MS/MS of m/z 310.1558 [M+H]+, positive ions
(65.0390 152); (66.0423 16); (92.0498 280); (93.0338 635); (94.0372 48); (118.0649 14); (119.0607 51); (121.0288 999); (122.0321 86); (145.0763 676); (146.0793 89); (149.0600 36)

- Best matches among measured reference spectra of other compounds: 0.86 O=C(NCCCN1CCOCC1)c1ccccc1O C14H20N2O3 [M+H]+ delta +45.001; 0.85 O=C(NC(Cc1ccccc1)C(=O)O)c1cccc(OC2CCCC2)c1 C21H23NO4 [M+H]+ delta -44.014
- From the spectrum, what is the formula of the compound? C18H19N3O2
- Functional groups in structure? amide, benzene ring, imidazole
- SMILES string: CCOc1ccc(C(=O)NCCc2nc3ccccc3[nH]2)cc1
- Which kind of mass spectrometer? Bruker timsTOF Pro 2
- Energy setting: 60 eV
- CCS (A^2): 180.2
